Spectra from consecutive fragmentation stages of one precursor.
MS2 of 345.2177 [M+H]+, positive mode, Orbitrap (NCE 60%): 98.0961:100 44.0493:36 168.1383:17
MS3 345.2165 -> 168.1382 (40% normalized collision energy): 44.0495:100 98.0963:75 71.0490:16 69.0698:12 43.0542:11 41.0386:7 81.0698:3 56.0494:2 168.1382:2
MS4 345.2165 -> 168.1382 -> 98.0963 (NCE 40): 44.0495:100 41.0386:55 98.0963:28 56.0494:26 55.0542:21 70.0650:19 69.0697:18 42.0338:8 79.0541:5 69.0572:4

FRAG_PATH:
C20H29N2O3+ -(C10H11NO2)-> C10H18NO+ -(C4H6O)-> C6H12N+
So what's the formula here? C20H28N2O3. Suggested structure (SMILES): CCCC(=O)N1CCCC(COc2ccc(C(=O)NC3CC3)cc2)C1. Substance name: 4-[(1-BUTANOYLPIPERIDIN-3-YL)METHOXY]-N-CYCLOPROPYLBENZAMIDE.
